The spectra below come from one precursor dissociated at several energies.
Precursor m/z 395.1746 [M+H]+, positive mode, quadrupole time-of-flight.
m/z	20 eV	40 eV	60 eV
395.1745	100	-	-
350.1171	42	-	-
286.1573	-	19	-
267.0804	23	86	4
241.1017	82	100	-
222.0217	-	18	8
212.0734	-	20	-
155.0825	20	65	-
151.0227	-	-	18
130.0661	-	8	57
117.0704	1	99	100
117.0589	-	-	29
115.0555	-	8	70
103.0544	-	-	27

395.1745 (C18H27N4O4S+) dominates at low energy and 117.0704 (C9H9+) at high energy.
{"formula": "C18H26N4O4S", "name": "5-(dimethylsulfamoyl)-N-[(2-methyl-5-oxopyrrolidin-2-yl)methyl]-1,2,3,4-tetrahydroisoquinoline-2-carboxamide", "smiles": "c1(S(=O)(=O)N(C)C)cccc2c1CCN(C(=O)NCC1(C)CCC(=O)N1)C2"}
